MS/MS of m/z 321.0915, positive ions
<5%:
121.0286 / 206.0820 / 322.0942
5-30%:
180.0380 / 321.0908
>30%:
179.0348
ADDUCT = [M+H]+
CANDIDATE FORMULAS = C15H13F5O2 (+2.0 ppm), C15H16N2O4S (+3.6 ppm), C10H17ClN6O2S (+6.3 ppm), C15H17ClN4S (-6.3 ppm), C11H20Cl2F2N2O2 (-8.6 ppm); 82 CHNOPSFCl formulas within 10 ppm
FORMULA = C15H16N2O4S
SMILES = CCN(C(=O)c1ccc(OCC(=O)O)cc1)c1nc(C)cs1
INSTRUMENT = Bruker timsTOF Pro 2
COLLISION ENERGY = 20 eV
